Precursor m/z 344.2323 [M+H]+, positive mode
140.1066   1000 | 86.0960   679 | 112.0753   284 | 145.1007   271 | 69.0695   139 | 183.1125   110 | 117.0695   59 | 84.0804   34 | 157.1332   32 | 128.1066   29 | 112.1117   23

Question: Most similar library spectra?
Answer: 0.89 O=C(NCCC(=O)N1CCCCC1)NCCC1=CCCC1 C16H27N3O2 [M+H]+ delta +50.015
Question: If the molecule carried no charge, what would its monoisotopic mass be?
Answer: 343.2260
Question: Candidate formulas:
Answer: C17H33ClF3N (-1.0 ppm), C15H29F4N3O (+1.0 ppm), C20H29N3O2 (-2.8 ppm), C11H31FN7O2P (-3.1 ppm); 10 CHNOPSFCl formulas within 5 ppm
Question: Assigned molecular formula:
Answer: C20H29N3O2
Question: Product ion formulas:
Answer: 145.1007 C11H13+; 140.1066 C8H14NO+; 112.0753 C6H10NO+; 86.0960 C5H12N+; 69.0695 C5H9+
Question: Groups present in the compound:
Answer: amide; urea; benzene ring; piperidine
Question: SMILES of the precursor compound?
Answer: O=C(NCCC(=O)N1CCCCC1)NCC1CCCc2ccccc21
Question: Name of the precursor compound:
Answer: 1-[3-oxo-3-(piperidin-1-yl)propyl]-3-[(1,2,3,4-tetrahydronaphthalen-1-yl)methyl]urea
Question: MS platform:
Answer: Orbitrap ID-X
Question: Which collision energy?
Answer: NCE 60%
